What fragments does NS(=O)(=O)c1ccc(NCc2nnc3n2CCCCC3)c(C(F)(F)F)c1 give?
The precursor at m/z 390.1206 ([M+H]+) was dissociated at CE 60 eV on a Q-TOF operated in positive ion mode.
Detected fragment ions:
96.056 (rel. 43.4)
122.072 (rel. 22.4)
123.080 (rel. 17.0)
136.088 (rel. 21.9)
138.103 (rel. 60.4)
150.103 (rel. 100.0)
206.009 (rel. 18.9) = C7H6F2NO2S+
233.020 (rel. 30.0) = C8H7F2N2O2S+
